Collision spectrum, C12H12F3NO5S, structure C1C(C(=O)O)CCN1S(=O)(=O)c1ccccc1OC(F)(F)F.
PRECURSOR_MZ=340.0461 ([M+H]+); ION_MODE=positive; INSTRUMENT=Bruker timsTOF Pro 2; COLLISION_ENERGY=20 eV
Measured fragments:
- up to 5%: 340.0472 242.0799
- 5 to 30%: 224.9840
- over 30%: 322.0361 294.0415
